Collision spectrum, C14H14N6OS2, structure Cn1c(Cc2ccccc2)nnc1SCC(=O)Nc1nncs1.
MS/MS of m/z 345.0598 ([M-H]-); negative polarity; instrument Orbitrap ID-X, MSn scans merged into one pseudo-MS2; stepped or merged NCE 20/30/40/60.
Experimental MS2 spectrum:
m/z 41.014 intensité 6
m/z 57.976 intensité 49
m/z 66.010 intensité 6
m/z 172.088 intensité 27
m/z 190.044 intensité 5
m/z 204.060 intensité 85
m/z 212.094 intensité 14
m/z 216.060 intensité 6
m/z 244.054 intensité 4
m/z 271.077 intensité 8
m/z 286.076 intensité 100
m/z 345.059 intensité 26
